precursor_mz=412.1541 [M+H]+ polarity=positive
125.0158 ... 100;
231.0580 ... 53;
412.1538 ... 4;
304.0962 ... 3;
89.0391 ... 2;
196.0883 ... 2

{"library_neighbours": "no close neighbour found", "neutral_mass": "411.1462", "candidate_formulas": "C21H22ClN5O2 (+1.5 ppm), C15H22F4N5O2P (+5.1 ppm), C26H22ClN3 (-8.3 ppm); 145 CHNOPSFCl formulas within 10 ppm", "formula": "C21H22ClN5O2", "precursor_ion": "C21H23ClN5O2+", "fragments": "304.0962 C14H15ClN5O+, 231.0580 C14H12ClO+, 125.0158 C7H6Cl+", "smiles": "COc1ccccc1C(NC(=O)N1CCn2nc(C)nc2C1)c1ccccc1Cl", "instrument": "Bruker timsTOF Pro 2", "collision_energy": "stepped 20/40/60 eV", "ccs": "199.3"}
